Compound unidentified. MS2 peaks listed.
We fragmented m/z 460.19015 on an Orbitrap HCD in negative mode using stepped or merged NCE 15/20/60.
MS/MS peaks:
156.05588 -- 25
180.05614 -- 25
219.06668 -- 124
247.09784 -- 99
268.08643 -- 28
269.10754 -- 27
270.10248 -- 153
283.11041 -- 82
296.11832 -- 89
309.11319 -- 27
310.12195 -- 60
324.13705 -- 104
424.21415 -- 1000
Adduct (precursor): [M+Cl]-. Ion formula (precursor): C26H27ClN5O-. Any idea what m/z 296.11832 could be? C20H14N3-. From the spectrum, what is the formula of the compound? C26H27N5O. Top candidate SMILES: Cc1c(Cc2ccccc2)c(NCCN2CCOCC2)n2c(nc3ccccc32)c1C#N.
